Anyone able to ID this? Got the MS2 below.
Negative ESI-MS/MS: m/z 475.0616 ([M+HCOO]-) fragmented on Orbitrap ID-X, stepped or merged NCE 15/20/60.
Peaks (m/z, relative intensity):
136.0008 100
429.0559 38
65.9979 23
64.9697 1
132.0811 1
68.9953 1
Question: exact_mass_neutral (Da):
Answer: 430.0633
Question: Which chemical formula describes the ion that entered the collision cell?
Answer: C19H18F3N2O5S2-
Question: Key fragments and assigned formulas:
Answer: 429.0559 C18H16F3N2O3S2-; 65.9979 C3NO-
Question: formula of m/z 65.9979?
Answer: C3NO-
Question: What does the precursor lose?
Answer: CH2O2 (formic acid from the adduct) to 429.0559
Question: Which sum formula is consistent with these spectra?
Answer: C18H17F3N2O3S2
Question: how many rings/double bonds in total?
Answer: 10
Question: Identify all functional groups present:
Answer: sulfonamide, benzene ring, thiophene, trifluoromethyl
Question: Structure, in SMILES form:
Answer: Cc1sc(-c2cc(C(F)(F)F)on2)cc1S(=O)(=O)NCC(C)c1ccccc1
